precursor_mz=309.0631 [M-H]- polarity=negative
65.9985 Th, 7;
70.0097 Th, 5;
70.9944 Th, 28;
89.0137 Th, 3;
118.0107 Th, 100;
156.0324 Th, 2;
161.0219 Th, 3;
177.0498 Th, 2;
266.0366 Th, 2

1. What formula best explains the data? C13H12F2N4OS
2. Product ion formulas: 118.0107 C4H2F2NO-, 70.0097 C3HFN-, 65.9985 C3NO-
3. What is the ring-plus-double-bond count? 9
4. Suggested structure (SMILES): CCc1nc(NCc2cc(C(F)F)on2)c2ccsc2n1
5. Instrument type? Bruker timsTOF Pro 2
6. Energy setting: 60 eV
7. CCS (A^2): 169.1
